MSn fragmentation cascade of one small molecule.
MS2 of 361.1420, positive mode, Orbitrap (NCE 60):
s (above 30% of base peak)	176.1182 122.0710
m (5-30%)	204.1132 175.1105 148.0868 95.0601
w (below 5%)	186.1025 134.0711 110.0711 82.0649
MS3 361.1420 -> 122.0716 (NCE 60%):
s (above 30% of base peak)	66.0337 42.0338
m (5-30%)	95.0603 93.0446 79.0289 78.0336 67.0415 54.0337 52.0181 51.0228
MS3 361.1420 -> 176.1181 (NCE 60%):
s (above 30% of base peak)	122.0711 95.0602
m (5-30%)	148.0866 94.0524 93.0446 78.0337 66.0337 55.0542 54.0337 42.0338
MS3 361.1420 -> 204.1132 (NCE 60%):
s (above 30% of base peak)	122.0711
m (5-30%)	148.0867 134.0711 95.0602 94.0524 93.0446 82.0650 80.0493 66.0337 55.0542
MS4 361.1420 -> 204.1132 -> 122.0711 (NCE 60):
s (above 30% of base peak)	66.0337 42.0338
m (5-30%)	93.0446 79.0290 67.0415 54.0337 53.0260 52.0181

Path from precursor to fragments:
C18H22ClN4O2+ -(C12H14ClNO2)-> C6H8N3+
C18H22ClN4O2+ -(C8H8ClNO2)-> C10H14N3+
C18H22ClN4O2+ -(C7H8ClNO)-> C11H14N3O+ -(C5H6O)-> C6H8N3+
Question: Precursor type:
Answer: [M+H]+
Question: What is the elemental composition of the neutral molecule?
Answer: C18H21ClN4O2
Question: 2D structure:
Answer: COc1ccc(Cl)cc1NC(=O)C1CCN(c2ccc(C)nn2)CC1
Question: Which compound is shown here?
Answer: N-(5-chloro-2-methoxyphenyl)-1-(6-methylpyridazin-3-yl)piperidine-4-carboxamide
